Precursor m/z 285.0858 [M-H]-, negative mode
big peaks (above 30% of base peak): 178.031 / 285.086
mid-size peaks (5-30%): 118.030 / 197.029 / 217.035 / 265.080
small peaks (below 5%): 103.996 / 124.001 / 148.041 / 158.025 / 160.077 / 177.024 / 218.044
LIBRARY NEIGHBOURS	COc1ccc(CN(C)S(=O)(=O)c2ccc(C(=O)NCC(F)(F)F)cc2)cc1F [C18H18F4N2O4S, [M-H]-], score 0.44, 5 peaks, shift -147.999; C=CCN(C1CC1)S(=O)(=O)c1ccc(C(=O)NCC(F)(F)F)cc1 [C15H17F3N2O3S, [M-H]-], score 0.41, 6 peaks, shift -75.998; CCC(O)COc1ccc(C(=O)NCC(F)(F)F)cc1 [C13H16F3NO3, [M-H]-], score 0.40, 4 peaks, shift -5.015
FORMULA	C13H13F3N2O2
FRAGMENTS	265.080 C13H11F2N2O2-; 217.035 C9H6F3NO2-; 178.031 C9H5FNO2-
NEUTRAL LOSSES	FH (hydrogen fluoride) to 265.080
SMILES	N#CCCCOc1ccc(C(=O)NCC(F)(F)F)cc1
INSTRUMENT	Bruker timsTOF Pro 2
COLLISION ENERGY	20 eV
CCS	169.0
